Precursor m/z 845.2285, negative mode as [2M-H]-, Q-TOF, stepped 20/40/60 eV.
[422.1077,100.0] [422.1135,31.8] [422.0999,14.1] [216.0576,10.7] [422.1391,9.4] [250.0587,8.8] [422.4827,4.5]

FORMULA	C21H21N5OS2
SMILES	CC1CCc2c(sc3nc(SC(C)c4nc5ccccc5c(=O)[nH]4)nc(N)c23)C1
